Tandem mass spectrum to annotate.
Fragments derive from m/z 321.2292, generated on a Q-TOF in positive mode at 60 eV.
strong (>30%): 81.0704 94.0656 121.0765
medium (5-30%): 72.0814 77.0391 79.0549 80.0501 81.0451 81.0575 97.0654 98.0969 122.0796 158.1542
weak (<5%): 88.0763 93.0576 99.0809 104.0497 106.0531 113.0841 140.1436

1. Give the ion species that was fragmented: [M+H]+
2. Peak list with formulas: 158.1542 C9H20NO+; 121.0765 C7H9N2+; 94.0656 C6H8N+; 81.0704 C6H9+; 79.0549 C6H7+
3. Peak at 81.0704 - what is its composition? C6H9+
4. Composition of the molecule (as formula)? C17H28N4O2
5. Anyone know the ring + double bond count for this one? 6
6. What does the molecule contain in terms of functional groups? urea; pyrazole
7. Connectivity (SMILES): CCCN(CC1CCCCO1)C(=O)NC1CCCc2cn[nH]c21
8. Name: 1-[(oxan-2-yl)methyl]-1-propyl-3-(4,5,6,7-tetrahydro-1H-indazol-7-yl)urea
